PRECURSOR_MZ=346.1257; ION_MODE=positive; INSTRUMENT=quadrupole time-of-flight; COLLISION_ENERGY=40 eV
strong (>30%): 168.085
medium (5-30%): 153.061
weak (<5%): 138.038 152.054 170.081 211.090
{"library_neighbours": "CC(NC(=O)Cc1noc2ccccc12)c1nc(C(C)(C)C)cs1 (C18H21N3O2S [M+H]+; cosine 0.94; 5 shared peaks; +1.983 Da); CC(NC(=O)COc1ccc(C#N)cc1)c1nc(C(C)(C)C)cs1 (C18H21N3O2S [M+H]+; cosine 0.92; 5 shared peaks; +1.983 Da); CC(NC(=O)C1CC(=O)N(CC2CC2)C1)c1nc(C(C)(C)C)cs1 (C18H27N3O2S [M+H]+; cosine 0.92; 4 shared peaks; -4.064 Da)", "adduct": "[M+H]+", "neutral_mass": "345.1181", "formula": "C14H23N3O3S2", "smiles": "CC(NC(=O)NC1CCS(=O)(=O)C1)c1nc(C(C)(C)C)cs1"}
